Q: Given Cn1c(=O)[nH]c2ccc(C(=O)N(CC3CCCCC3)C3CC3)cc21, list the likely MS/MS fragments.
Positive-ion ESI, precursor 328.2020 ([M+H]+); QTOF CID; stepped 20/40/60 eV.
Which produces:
Tall: 147.0562 [C8H7N2O+]; 175.0511 [C9H7N2O2+]. Medium: 119.0611 [C7H7N2+]; 154.1601 [C10H20N+]; 328.2023 [C19H26N3O2+]. Short: 92.0502 [C6H6N+].
